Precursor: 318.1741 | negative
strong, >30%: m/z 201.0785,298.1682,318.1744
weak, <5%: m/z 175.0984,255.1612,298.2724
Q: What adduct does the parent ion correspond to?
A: [M-H]-
Q: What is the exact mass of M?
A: 319.1808
Q: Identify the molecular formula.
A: C16H22FN5O
Q: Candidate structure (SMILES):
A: CC(C)c1nnc2ccc(NC(=O)N3CCCC(C)(F)C3)cn12
Q: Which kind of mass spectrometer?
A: Bruker timsTOF Pro 2
Q: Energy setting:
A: 20 eV
Q: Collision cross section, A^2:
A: 183.1
